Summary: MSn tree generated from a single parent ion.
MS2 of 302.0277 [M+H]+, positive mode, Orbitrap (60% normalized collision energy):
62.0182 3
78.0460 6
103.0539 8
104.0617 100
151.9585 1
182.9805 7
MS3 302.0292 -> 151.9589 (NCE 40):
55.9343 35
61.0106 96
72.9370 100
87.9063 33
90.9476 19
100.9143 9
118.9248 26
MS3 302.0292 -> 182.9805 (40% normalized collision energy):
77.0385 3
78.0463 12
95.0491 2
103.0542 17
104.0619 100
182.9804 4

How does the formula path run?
C14H13BrN3+ -(C6H5N3)-> C8H8Br+
- MolecularFormula: C14H12BrN3
- Annotation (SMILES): N#Cc1cccnc1NCCc1ccc(Br)cc1
- Structure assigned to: 2-{[2-(4-bromophenyl)ethyl]amino}pyridine-3-carbonitrile
